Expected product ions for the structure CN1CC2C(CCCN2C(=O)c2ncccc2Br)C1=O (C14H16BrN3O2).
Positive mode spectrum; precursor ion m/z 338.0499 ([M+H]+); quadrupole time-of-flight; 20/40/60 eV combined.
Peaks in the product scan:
tall, 30-100%: 155.9450 [C5H3BrN+], 183.9399 [C6H3BrNO+], 338.0499 [C14H17BrN3O2+]. medium, 5-30%: 76.0194 [C5H2N+], 138.0922 [C8H12NO+], 238.9817 [C9H8BrN2O+]. short, 0-5%: 110.0603 [C6H8NO+], 137.1081 [C8H13N2+], 173.9557.
CCS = 163.1
